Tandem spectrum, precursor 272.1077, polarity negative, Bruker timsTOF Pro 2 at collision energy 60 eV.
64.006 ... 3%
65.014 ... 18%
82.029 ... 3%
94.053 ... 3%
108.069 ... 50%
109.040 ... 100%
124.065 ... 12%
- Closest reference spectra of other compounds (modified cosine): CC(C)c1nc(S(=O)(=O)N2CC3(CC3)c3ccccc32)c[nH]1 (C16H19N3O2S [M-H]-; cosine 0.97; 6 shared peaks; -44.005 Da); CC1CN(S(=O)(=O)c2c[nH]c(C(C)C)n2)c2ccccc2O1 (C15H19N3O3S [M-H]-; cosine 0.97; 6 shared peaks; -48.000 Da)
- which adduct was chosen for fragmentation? [M-H]-
- What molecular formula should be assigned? C11H19N3O3S
- Fragment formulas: 65.014 C3HN2-, 64.006 C3N2-
- Tentative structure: CC(C)c1nc(S(=O)(=O)N(CCO)C2CC2)c[nH]1
